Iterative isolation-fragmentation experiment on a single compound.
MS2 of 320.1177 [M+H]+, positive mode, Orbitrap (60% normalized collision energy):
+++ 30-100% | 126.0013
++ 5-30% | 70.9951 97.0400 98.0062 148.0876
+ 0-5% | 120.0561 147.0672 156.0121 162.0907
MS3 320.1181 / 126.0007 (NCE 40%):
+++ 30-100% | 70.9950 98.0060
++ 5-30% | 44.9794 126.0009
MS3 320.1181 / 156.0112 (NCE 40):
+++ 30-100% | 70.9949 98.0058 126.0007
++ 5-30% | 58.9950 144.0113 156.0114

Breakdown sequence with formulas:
C14H18N5O2S+, minus C9H14N4O gives C5H4NOS+
C14H18N5O2S+, minus C8H12N4 gives C6H6NO2S+
1. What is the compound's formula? C14H17N5O2S
2. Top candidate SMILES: COCc1ncsc1C(=O)N1CCN(c2cnccn2)CC1
